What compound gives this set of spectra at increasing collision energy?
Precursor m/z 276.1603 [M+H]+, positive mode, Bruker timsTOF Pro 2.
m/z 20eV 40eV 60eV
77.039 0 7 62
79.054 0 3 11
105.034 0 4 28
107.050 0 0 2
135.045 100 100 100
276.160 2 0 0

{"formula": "C16H21NO3", "smiles": "c1cc2c(cc1CNC1C3CCOC3C1(C)C)OCO2"}
